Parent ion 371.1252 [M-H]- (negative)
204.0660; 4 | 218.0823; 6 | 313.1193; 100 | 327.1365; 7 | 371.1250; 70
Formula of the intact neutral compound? C19H20N2O6
Best-matching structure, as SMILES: O=C(O)COc1cccc(CNC(=O)C2CC(=O)N(Cc3ccco3)C2)c1
MS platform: Bruker timsTOF Pro 2
Energy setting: 20 eV
CCS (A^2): 185.3
